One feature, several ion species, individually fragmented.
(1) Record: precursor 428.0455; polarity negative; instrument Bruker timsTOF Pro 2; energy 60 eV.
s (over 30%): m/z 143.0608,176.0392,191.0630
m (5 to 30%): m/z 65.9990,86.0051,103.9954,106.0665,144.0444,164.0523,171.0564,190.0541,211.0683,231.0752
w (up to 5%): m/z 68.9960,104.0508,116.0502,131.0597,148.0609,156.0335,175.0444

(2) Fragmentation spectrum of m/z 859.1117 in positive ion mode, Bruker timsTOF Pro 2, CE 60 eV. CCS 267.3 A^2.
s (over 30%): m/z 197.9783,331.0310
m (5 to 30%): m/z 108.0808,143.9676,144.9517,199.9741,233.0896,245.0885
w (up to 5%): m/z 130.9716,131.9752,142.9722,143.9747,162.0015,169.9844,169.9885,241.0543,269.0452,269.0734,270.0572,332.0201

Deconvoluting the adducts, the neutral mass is 429.0528 from 428.0455 as [M-H]-; 429.0522 from 859.1117 as [2M+H]+.
formula	C18H15ClF3N3O2S
fragments	from the [M-H]- precursor, 231.0752 C10H10F3N2O-, 211.0683 C10H9F2N2O-, 143.0608 C9H7N2-, 106.0665 C7H8N-, 86.0051 C3HFNO-
name	3-({[5-(5-chlorothiophen-2-yl)-1,2-oxazol-4-yl]methyl}amino)-4-methyl-N-(2,2,2-trifluoroethyl)benzamide
smiles	Cc1ccc(C(=O)NCC(F)(F)F)cc1NCc1cnoc1-c1ccc(Cl)s1
